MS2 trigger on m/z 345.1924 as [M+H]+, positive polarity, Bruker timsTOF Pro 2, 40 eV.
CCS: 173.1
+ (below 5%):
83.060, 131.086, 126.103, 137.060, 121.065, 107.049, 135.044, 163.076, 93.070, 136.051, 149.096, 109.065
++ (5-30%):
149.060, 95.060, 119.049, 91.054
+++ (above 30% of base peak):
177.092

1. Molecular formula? C18H24N4O3
2. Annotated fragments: 177.092 C11H13O2+; 149.060 C9H9O2+; 119.049 C8H7O+; 95.060 C5H7N2+; 91.054 C7H7+
3. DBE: 9
4. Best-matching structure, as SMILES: CC(NC(=O)N(C)Cc1cnn(C)c1)c1ccc2c(c1)OCCCO2
